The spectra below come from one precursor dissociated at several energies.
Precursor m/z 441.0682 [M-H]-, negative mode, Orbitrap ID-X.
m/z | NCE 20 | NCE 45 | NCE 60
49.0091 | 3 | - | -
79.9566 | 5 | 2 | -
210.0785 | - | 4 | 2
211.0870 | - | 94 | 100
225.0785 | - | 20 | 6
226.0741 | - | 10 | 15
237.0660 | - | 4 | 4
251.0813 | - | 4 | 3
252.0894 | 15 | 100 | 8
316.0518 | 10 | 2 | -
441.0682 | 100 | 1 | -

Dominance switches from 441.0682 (C22H18ClN2O4S-) to 211.0870 (C13H11N2O-) across the collision energy range.
{"fragments": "252.0894 C15H12N2O2-; 211.0870 C13H11N2O-", "formula": "C22H19ClN2O4S", "smiles": "Cc1ccc2c(c1)N(C)C(=O)c1cc(NS(=O)(=O)Cc3ccccc3Cl)ccc1O2"}
